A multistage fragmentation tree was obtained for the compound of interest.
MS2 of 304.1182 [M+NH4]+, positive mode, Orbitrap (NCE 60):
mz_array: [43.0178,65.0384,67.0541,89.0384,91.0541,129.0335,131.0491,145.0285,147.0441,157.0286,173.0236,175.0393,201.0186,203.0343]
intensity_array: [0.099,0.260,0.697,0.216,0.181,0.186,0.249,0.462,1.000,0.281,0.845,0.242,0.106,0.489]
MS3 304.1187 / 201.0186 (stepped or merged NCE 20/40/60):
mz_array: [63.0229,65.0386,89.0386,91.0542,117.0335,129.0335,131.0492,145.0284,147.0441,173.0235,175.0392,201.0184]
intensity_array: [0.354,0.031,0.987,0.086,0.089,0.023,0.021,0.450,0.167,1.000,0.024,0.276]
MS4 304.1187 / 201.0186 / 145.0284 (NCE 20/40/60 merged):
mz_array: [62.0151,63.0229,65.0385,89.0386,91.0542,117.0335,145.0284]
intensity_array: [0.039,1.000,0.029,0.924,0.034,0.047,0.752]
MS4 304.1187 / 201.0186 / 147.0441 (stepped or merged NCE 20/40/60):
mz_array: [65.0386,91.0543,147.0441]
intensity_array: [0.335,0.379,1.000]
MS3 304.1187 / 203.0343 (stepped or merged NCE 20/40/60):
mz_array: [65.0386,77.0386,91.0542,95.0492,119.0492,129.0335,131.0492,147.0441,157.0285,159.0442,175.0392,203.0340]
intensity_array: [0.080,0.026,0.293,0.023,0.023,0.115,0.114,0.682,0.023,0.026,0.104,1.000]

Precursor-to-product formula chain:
C16H18NO5+, minus C5H13NO gives C11H5O4+, minus C2O2 gives C9H5O2+
C16H18NO5+, minus C5H11NO gives C11H7O4+
What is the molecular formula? C16H14O5
Likely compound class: Furanocoumarins
Biosynthetic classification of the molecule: Shikimates and Phenylpropanoids / Coumarins / Furocoumarins
Name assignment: Heraclenin
Q: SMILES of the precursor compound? c12occc1cc1ccc(=O)oc1c2OCC1OC1(C)C
Family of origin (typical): Apiaceae
